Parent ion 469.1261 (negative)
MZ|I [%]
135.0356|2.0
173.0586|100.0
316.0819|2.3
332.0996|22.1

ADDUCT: [M+Cl]-
FORMULA: C21H21F3N4O3
GROUPS: amide, alcohol, aniline nitrogen, benzene ring, trifluoromethyl
SMILES: Cc1nc2ccc(NCc3cccc(C(F)(F)F)c3)cc2n(CCNC(=O)CO)c1=O
INSTRUMENT: Orbitrap ID-X
COLLISION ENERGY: 60% (normalized)
